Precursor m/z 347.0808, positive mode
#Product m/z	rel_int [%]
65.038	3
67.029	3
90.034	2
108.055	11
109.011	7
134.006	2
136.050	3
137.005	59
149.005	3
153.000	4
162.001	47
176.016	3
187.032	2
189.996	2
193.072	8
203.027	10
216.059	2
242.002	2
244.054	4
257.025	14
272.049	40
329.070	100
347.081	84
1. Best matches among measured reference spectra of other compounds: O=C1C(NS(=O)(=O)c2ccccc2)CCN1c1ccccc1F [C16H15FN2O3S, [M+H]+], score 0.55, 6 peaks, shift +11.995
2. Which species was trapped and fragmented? [M+H]+
3. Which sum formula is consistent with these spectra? C15H14N4O4S
4. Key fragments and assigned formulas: 329.070 C15H13N4O3S+, 272.049 C13H10N3O2S+, 137.005 C7H5OS+
5. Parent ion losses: H2O (water) to 329.070
6. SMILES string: Cn1c(=O)c2nc(Sc3ccccc3C(=O)O)n(C)c2n(C)c1=O
7. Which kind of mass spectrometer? Orbitrap ID-X, MSn scans merged into one pseudo-MS2
8. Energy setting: stepped or merged NCE 15/20/40/60
